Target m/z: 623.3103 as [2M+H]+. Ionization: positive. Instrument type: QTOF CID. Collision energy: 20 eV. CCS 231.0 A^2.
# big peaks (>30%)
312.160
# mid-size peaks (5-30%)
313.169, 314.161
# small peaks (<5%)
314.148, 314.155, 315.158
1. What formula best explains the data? C14H22ClN5O
2. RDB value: 6
